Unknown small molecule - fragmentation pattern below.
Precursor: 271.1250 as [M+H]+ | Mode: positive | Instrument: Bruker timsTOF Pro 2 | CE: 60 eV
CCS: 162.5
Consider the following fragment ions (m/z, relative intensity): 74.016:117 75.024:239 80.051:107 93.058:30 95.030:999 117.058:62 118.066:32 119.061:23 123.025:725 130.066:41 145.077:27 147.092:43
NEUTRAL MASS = 270.1168
PRECURSOR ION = C16H16FN2O+
FRAGMENTS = 123.025 C7H4FO+; 118.066 C8H8N+; 95.030 C6H4F+
FORMULA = C16H15FN2O
RDBE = 10
GROUPS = amide, benzene ring, pyridine, pyrrolidine, aryl fluoride
SMILES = O=C(c1ccccc1F)N1CCCC1c1cccnc1
